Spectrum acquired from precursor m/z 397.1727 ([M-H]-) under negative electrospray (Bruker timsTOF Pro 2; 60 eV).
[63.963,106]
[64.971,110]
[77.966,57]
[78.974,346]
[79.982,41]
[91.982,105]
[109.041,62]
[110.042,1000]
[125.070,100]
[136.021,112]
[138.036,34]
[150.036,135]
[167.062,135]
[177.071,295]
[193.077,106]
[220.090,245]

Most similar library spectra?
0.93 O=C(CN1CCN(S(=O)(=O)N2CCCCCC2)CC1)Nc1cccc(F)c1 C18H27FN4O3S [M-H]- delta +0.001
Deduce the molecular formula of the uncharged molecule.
C18H27FN4O3S
Elemental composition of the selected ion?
C18H26FN4O3S-
Which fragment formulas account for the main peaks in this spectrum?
220.090 C11H11FN3O-; 150.036 C8H5FNO-; 136.021 C7H3FNO-; 110.042 C6H5FN-; 78.974 HNO2S-
Structural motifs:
amide, tertiary amine, sulfonamide, benzene ring, piperazine, aryl fluoride
Give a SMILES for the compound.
S(=O)(=O)(N1CCCCCC1)N1CCN(CC(=O)Nc2ccc(F)cc2)CC1
